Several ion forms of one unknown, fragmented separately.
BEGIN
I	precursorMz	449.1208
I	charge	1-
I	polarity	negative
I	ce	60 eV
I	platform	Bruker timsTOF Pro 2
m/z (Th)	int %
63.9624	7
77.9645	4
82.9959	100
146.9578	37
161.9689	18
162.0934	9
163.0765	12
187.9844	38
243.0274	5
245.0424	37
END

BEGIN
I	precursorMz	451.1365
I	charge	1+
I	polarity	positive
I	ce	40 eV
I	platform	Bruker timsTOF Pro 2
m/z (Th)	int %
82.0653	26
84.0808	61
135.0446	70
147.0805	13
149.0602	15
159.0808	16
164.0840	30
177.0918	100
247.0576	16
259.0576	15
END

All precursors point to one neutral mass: 450.1281 from 449.1208 as [M-H]-; 450.1292 from 451.1365 as [M+H]+.
Which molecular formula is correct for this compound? C21H26N2O5S2. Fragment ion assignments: from the [M-H]- precursor, 245.0424 C9H13N2O2S2-, 187.9844 C6H6NO2S2-, 161.9689 C4H4NO2S2-, 146.9578 C4H3O2S2-, 82.9959 C4H3S-. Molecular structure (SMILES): CC1(C)Cc2cccc(OCC(=O)N3CCC(NS(=O)(=O)c4cccs4)CC3)c2O1.
